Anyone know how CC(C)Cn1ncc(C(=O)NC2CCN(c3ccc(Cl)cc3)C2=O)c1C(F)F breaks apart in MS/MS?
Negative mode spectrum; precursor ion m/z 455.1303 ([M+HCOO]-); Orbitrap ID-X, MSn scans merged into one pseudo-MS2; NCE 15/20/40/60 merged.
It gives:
│ m/z │ intensidad │
│ 50.0031 │ 77 │
│ 117.0266 │ 87 │
│ 133.0766 │ 72 │
│ 166.0422 │ 106 │
│ 173.0893 │ 92 │
│ 235.0278 │ 122 │
│ 369.1121 │ 255 │
│ 409.1247 │ 999 │
